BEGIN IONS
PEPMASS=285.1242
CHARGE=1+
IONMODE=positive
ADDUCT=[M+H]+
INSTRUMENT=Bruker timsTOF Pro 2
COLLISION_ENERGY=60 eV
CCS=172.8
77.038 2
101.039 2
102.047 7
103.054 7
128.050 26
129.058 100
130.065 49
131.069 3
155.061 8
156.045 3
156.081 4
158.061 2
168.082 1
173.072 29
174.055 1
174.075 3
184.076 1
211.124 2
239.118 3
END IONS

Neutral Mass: 284.1161
Fragments: 173.072 C10H9N2O+, 130.065 C9H8N+, 129.058 C9H7N+
Diagnostic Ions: 77.038 = phenyl
Formula: C16H16N2O3
Rdbe: 10
Smiles: O=C(NC1(C(=O)O)CCCC1)c1ccc2ncccc2c1
